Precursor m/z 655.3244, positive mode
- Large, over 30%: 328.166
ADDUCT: [2M+H]+
FORMULA: C18H21N3O3
FRAGMENTS: 328.166 C18H22N3O3+
INSTRUMENT: Bruker timsTOF Pro 2
COLLISION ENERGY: 20 eV
CCS: 247.8
